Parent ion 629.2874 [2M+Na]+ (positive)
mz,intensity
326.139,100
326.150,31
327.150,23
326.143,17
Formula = C15H18FN5O
Fragments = 326.139 C15H18FN5NaO+
Instrument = Bruker timsTOF Pro 2
Collision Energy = 20/40 eV combined
Ccs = 274.0
